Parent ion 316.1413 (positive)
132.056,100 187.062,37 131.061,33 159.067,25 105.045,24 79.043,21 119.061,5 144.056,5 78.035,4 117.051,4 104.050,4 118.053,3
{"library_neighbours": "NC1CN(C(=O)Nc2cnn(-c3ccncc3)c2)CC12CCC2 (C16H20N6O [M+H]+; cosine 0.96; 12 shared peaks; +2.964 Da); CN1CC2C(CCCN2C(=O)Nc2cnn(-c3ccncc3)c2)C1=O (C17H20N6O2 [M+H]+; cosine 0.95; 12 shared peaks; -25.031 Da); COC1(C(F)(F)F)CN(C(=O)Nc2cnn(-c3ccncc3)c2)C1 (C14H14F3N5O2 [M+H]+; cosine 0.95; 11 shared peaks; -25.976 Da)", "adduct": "[M+H]+", "formula": "C15H17N5O3", "precursor_ion": "C15H18N5O3+", "smiles": "O=C(O)C1CCCN(C(=O)Nc2cnn(-c3ccncc3)c2)C1", "instrument": "Bruker timsTOF Pro 2", "collision_energy": "60 eV", "ccs": "179.8"}
